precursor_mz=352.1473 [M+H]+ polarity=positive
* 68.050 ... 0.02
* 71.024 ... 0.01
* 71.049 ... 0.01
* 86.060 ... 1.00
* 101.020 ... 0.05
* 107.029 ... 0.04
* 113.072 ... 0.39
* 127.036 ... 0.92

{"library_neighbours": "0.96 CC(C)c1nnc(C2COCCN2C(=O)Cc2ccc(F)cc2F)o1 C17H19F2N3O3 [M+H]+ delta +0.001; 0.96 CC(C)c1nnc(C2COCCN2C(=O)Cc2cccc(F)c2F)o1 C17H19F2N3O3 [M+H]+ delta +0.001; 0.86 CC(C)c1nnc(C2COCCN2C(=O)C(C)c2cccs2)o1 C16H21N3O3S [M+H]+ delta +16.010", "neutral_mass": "351.1394", "formula": "C17H19F2N3O3", "precursor_ion": "C17H20F2N3O3+", "fragments": "127.036 C7H5F2+, 113.072 C5H9N2O+, 107.029 C7H4F+, 86.060 C4H8NO+", "rdbe": "9", "smiles": "CC(C)c1nnc(C2COCCN2C(=O)Cc2cc(F)ccc2F)o1", "name": "2-(2,5-difluorophenyl)-1-{3-[5-(propan-2-yl)-1,3,4-oxadiazol-2-yl]morpholin-4-yl}ethan-1-one", "instrument": "Bruker timsTOF Pro 2", "collision_energy": "60 eV", "ccs": "177.6"}
